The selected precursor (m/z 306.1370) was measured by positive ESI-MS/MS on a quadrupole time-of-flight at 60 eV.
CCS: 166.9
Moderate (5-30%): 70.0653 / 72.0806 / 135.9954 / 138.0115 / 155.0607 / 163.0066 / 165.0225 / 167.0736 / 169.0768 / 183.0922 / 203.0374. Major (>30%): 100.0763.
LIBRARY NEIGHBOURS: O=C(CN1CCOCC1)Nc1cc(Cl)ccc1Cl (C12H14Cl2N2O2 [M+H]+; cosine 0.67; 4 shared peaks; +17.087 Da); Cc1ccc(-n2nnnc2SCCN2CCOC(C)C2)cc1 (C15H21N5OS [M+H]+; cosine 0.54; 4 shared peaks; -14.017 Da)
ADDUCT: [M+H]+
FORMULA: C16H20ClN3O
GROUPS: tertiary amine, aniline nitrogen, nitrile, benzene ring, morpholine, pyrrolidine, aryl chloride
SMILES: N#Cc1cc(Cl)ccc1N1CCC(CN2CCOCC2)C1
